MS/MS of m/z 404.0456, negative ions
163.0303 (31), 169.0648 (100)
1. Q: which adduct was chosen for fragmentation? [M+Cl]-
2. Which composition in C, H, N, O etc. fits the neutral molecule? C16H14F3N3O2S
3. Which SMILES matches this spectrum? CCCNC(=O)CSc1nc(-c2ccco2)cc(C(F)(F)F)c1C#N
4. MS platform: Orbitrap ID-X
5. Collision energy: 60% (normalized)
